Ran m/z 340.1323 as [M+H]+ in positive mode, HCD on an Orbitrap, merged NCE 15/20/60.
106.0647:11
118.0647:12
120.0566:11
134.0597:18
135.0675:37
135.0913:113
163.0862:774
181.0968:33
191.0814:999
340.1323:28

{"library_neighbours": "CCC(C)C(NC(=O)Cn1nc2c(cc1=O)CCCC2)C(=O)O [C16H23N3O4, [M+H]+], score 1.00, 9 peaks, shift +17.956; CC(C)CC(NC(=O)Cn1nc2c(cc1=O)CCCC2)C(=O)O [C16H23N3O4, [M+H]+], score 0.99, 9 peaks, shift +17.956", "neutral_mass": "339.1253", "formula": "C15H21N3O4S", "fragments": "191.0814 C10H11N2O2+, 163.0862 C9H11N2O+, 135.0913 C8H11N2+, 135.0675 C8H9NO+", "smiles": "CSCCC(NC(=O)Cn1nc2c(cc1=O)CCCC2)C(=O)O"}
